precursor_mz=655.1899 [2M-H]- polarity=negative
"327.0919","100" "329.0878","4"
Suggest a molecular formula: C15H18ClFN2O3. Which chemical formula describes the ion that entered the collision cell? C30H35Cl2F2N4O6-. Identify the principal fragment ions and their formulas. 327.0919 C15H17ClFN2O3-. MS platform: Bruker timsTOF Pro 2. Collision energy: 20/40/60 eV combined. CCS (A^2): 253.0.
